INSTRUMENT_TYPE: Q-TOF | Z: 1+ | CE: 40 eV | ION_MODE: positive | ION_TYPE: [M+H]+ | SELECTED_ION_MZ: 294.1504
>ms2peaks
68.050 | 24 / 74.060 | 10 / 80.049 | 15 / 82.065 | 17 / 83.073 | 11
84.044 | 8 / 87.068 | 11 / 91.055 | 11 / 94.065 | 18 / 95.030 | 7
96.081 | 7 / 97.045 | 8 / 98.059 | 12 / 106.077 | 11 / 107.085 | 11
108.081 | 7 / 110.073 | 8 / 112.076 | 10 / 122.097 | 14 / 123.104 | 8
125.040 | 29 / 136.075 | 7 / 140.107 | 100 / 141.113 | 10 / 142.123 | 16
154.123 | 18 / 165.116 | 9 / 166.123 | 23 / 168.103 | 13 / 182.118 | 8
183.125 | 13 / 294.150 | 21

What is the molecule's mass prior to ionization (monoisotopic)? 293.1427. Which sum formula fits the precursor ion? C16H21FNO3+. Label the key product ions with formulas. 140.107 C8H14NO+; 125.040 C7H6FO+; 68.050 C4H6N+. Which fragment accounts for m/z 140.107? C8H14NO+. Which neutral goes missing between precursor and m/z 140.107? C8H7FO2. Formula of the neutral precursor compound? C16H20FNO3. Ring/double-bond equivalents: 7. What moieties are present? amide, alcohol, benzene ring, piperidine, aryl fluoride. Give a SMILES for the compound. O=C(COc1cccc(F)c1)N1CC2CCCC(C1)C2O.
